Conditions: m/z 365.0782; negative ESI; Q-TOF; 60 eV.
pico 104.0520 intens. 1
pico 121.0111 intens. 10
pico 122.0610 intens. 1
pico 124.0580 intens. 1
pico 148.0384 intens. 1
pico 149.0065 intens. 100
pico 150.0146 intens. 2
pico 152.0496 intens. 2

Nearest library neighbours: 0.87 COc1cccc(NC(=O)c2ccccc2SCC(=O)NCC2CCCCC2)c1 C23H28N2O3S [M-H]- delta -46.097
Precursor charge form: [M-H]-
Which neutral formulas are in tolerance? C17H16F2N2O3S (+1.4 ppm), C20H10N6O2 (-2.9 ppm), C14H17ClF6O2 (+9.1 ppm), C16H15F5O4 (-9.8 ppm); 153 CHNOPSFCl formulas within 10 ppm
Molecular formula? C17H16F2N2O3S
Resolved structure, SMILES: Cc1ccc(NC(=O)c2ccccc2SCC(N)=O)cc1OC(F)F
Known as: 2-[(carbamoylmethyl)sulfanyl]-N-[3-(difluoromethoxy)-4-methylphenyl]benzamide
